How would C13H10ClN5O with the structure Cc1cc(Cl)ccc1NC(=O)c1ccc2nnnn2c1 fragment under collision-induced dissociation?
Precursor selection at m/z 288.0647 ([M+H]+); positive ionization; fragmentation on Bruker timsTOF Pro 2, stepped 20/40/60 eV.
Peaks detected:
|mz|relative abundance|annotation|
|---:|---:|---:|
|92.0371|0.172||
|102.0342|0.109|C7H4N+|
|115.0546|0.188||
|140.0264|0.305|C7H7ClN+|
|142.0652|0.255||
|143.0735|0.450||
|155.0606|0.104||
|166.0060|0.246|C8H5ClNO+|
|170.0840|0.152||
|171.0685|0.220||
|177.0348|0.094||
|178.0425|1.000||
|205.0532|0.102||
|206.0372|0.918||
|233.0482|0.902||
Collision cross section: 167.8
